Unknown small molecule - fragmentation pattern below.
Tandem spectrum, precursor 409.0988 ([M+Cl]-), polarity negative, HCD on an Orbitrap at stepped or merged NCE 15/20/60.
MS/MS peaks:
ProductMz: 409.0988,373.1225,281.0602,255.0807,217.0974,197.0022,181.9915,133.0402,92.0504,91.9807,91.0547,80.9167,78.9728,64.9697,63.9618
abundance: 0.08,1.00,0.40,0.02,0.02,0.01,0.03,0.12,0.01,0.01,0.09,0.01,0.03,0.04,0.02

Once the [M+Cl]- adduct is accounted for, M = 409.0988 - 34.9694 = 374.1294 Da.
5 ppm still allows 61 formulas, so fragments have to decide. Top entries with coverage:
C14H23ClN6O2S +0.6 ppm, 99%
C13H23N6O3PS +1.1 ppm, 99%
C19H22N2O4S -1.7 ppm, 99%
Tie-break: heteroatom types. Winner C19H22N2O4S (-1.7 ppm, RDBE 10); runner-up C14H23ClN6O2S needs more element kinds.
Annotated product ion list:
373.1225 C19H21N2O4S-, loss of hydrogen chloride (ClH)
281.0602 C12H13N2O4S-, loss of C7H9Cl
91.0547 C7H7-, loss of C12H15ClN2O4S
64.9697 HO2S-, loss of C19H21ClN2O2
Interpreted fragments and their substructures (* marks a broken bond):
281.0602 *C(=O)Nc1ccc(S(=O)(=O)NCC2CCCO2)cc1
91.0547 *Cc1ccccc1
The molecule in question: 2-phenyl-N-(4-{[(tetrahydro-2-furanylmethyl)amino]sulfonyl}phenyl)acetamide (C19H22N2O4S), SMILES O=C(Cc1ccccc1)Nc1ccc(S(=O)(=O)NCC2CCCO2)cc1.
Stereochemical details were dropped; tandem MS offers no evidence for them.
